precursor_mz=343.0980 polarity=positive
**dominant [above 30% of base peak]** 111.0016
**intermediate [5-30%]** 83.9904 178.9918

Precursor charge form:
[M+H]+
Exact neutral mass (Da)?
342.0899
Formula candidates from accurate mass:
C10H17F2N4O5P (+0.8 ppm), C15H14N6O2S (+2.4 ppm), C14H24ClFO2S2 (+5.0 ppm), C11H17ClF6N2O (-7.7 ppm); 103 CHNOPSFCl formulas within 10 ppm
Q: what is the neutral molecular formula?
C15H14N6O2S
Elucidated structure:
O=C(c1cnc2sccn2c1=O)N1CCN(c2cnccn2)CC1
Which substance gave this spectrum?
6-[4-(pyrazin-2-yl)piperazine-1-carbonyl]-5H-[1,3]thiazolo[3,2-a]pyrimidin-5-one
Instrument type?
Bruker timsTOF Pro 2
Energy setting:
60 eV
Collision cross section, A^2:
173.3
